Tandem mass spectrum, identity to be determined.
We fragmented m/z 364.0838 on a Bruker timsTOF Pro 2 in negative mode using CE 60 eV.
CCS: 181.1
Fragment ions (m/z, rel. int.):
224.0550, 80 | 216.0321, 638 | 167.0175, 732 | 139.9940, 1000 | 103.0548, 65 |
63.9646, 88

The [M-H]- assignment implies a neutral mass of 364.0838 + 1.0073 = 365.0911 Da.
Accurate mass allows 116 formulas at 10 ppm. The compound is C15H18F3NO4S (+0.6 ppm, 6 rings plus double bonds).
What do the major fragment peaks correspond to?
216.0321 C6H9F3NO2S-, loss of C9H8O2
167.0175 C8H7O2S-, loss of C7H10F3NO2
139.9940 C6H4O2S-, loss of C9H13F3NO2
103.0548 C8H7-, loss of C7H10F3NO4S
Annotated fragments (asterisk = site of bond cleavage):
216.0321 *S(=O)(=O)N1CCCC(C(F)(F)F)C1
167.0175 *CCc1ccc(S(*)(=O)=O)cc1
139.9940 *c1ccc(S(*)(=O)=O)cc1
103.0548 *CCc1ccc(*)cc1
Conclusion: 3-(4-{[3-(trifluoromethyl)piperidin-1-yl]sulfonyl}phenyl)propanoic acid, C15H18F3NO4S, O=C(O)CCc1ccc(S(=O)(=O)N2CCCC(C(F)(F)F)C2)cc1.
